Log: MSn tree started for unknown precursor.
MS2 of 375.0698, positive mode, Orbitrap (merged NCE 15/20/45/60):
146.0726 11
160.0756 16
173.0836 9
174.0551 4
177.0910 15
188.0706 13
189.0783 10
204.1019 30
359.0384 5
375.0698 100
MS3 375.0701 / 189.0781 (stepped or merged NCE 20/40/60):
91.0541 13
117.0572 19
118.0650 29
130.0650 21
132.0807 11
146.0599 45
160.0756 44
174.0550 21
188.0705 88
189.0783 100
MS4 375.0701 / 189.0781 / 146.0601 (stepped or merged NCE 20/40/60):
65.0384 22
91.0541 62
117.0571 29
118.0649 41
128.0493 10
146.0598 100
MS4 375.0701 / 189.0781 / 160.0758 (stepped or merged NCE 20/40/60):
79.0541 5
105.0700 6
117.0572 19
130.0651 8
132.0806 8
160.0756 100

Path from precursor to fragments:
C18H20BrN2O2+, minus C7H9BrN gives C11H11NO2+, minus C2H3O gives C9H8NO+
C18H20BrN2O2+, minus C7H9BrN gives C11H11NO2+, minus CHO gives C10H10NO+
1. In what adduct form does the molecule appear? [M+H]+
2. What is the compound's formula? C18H19BrN2O2
3. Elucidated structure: COc1cc2c(cc1OC)C(c1ccc(Br)cc1)=NNC(C)C2
4. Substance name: 1-(4-Bromophenyl)-7,8-dimethoxy-4-methyl-4,5-dihydro-3H-benzo[d][1,2]diazepine
